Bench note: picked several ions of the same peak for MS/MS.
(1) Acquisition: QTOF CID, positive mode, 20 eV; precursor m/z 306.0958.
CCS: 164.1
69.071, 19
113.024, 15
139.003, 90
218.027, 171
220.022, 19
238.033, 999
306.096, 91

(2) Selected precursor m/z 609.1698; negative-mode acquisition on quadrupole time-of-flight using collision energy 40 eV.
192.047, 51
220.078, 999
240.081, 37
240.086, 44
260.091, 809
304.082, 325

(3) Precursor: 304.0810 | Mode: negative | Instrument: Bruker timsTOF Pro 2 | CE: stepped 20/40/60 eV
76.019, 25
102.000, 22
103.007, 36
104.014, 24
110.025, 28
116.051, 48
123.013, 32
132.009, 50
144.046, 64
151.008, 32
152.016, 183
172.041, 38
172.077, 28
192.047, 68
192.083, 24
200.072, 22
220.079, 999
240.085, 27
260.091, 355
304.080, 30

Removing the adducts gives 305.0885 from 306.0958 as [M+H]+, 305.0885 from 609.1698 as [2M-H]-, 305.0883 from 304.0810 as [M-H]-.
Formula: C13H14F3NO4
Fragments: from the [2M-H]- precursor, 260.091 C12H13F3NO2-; 220.078 C12H11FNO2-; 192.047 C7H8F2NO3-
Smiles: O=C(O)c1coc(C(=O)N(CC2CCC2)CC(F)(F)F)c1
